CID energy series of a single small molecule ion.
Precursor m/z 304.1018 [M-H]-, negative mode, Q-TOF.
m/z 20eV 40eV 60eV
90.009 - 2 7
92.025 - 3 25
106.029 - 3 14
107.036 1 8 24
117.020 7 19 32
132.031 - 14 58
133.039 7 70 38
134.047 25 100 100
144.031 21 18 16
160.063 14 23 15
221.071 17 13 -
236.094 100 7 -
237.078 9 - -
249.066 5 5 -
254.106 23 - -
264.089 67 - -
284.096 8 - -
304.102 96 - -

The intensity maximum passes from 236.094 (C13H10N5-) at low energy to 134.047 (C5H4N5-) at high energy.
{"fragments": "264.089 C14H10N5O-, 254.106 C13H12N5O-, 236.094 C13H10N5-, 160.063 C7H6N5-, 144.031 C6H2N5-, 134.047 C5H4N5-, 132.031 C5H2N5-, 117.020 C5HN4-", "formula": "C14H13F2N5O", "smiles": "CC(Nc1ncnc2nc[nH]c12)c1ccccc1OC(F)F", "name": "N-{1-[2-(difluoromethoxy)phenyl]ethyl}-7H-purin-6-amine"}
